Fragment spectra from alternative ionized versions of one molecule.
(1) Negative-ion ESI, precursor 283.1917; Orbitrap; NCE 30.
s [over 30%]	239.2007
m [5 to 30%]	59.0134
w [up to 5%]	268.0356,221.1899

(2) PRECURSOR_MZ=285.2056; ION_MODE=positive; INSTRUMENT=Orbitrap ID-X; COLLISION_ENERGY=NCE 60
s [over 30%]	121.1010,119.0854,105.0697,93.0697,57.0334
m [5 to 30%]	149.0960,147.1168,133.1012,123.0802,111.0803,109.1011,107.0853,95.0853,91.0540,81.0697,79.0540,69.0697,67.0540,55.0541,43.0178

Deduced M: 284.1990 from 283.1917 as [M-H]-; 284.1983 from 285.2056 as [M+H]+.
formula: C16H28O4
fragments: from the [M-H]- precursor, 239.2007 C15H27O2-, 59.0134 C2H3O2-
smiles: CCCCCCC1OC23OC1CCC2CCC(O)C3O
